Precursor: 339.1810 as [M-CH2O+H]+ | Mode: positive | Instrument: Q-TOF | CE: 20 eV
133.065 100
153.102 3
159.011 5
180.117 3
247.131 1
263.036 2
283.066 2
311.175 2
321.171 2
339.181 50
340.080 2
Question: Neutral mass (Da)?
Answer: 368.1848
Question: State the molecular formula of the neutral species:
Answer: C20H24N4O3
Question: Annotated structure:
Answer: C1COC(C(=O)N2CC(OC)CC2c2nc(C3CC3)n[nH]2)c2ccccc21
